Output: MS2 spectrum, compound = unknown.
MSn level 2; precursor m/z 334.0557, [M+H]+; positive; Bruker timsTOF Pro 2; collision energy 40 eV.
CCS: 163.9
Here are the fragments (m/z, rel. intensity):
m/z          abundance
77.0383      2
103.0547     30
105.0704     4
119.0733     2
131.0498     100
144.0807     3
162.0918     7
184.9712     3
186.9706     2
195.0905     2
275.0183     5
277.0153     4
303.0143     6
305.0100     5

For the [M+H]+ case the neutral comes to 334.0557 - 1.0073 = 333.0484 Da.
Elemental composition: C15H16BrN3O, +2.2 ppm, RDBE 9.
Given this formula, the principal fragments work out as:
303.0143 C14H12BrN2O+, loss of methylamine (CH5N)
275.0183 C13H12BrN2+, loss of C2H5NO
162.0918 C10H12NO+, loss of C5H5BrN2
131.0498 C9H7O+, loss of C6H10BrN3
103.0547 C8H7+, loss of C7H10BrN3O
Interpreted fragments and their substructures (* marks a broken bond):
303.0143 *C(=O)c1cccc(CCNc2ccc(Br)cn2)c1
275.0183 *c1cccc(CCNc2ccc(Br)cn2)c1
162.0918 *CCc1cccc(C(=O)NC)c1
131.0498 *CCc1cccc(C(*)=O)c1
The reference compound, C(CNc1ccc(Br)cn1)c1cccc(C(=O)NC)c1, has the formula C15H16BrN3O.
